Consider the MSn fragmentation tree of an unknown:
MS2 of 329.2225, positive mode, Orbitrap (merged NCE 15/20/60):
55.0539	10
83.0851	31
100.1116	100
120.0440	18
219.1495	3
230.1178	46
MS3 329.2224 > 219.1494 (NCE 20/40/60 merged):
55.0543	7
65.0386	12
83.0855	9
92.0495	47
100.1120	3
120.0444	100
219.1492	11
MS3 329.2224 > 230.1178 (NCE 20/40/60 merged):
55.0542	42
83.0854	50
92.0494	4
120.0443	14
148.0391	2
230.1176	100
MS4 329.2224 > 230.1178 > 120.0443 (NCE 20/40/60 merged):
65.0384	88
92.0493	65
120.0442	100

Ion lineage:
C20H29N2O2+ -(C7H10O)-> C13H19N2O+
C20H29N2O2+ -(C6H13N)-> C14H16NO2+ -(C7H10O)-> C7H6NO+
adduct: [M+H]+
formula: C20H28N2O2
smiles: CC1CCN(C(=O)c2ccccc2NC(=O)C2CCCCC2)CC1
